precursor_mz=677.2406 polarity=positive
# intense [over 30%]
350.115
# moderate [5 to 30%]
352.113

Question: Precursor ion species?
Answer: [2M+Na]+
Question: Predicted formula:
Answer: C14H21N3O4S
Question: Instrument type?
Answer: Bruker timsTOF Pro 2
Question: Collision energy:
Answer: 60 eV
Question: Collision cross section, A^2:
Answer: 251.2
